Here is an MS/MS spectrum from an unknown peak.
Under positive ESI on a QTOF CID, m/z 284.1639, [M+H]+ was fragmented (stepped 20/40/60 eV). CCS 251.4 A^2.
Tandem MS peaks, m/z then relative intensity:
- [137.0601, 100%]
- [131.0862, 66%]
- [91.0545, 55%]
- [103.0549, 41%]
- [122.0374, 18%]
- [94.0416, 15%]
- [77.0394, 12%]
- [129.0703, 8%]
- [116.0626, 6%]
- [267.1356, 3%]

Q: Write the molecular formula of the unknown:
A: C18H21NO2
Q: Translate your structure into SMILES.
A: COc1ccc(CNC2(c3ccccc3)CCC2)cc1O
